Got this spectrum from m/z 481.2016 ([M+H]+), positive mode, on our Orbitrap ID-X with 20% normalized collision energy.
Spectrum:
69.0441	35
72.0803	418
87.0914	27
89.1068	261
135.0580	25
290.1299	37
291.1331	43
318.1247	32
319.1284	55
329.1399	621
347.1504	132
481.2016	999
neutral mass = 480.1944
precursor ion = C24H29N6O3S+
formula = C24H28N6O3S
rdbe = 14
name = Sulfatinib
smiles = N(C)(C)CCNS(=O)(=O)Cc1cccc(Nc2nccc(Oc3ccc4[nH]c(C)cc4c3)n2)c1
